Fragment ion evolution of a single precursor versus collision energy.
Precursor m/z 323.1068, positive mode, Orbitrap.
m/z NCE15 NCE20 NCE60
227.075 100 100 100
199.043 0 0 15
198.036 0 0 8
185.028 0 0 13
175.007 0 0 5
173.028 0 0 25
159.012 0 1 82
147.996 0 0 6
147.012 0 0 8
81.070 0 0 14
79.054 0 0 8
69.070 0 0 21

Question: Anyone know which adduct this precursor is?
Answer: [M+H]+
Question: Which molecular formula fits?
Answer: C15H16ClFN4O
Question: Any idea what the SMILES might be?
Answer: Fc1cc(Cl)cnc1N1CCC(COc2ncccn2)CC1
